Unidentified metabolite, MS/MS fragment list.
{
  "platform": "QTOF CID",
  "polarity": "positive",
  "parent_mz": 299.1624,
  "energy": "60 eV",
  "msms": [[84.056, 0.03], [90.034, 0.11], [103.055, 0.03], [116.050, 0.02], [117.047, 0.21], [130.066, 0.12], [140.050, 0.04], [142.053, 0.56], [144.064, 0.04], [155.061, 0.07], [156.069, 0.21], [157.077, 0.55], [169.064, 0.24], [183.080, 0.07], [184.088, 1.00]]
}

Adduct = [M+H]+
Neutral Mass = 298.1542
Precursor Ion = C15H19N6O+
Fragments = 184.088 C11H10N3+; 157.077 C10H9N2+; 142.053 C9H6N2+
Formula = C15H18N6O
Rdbe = 10
Groups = methoxy; aniline nitrogen; nitrile; pyridine; pyrrolidine
Smiles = n1c(N2CC(OC)CC2c2nncn2C)ccc(C)c1C#N
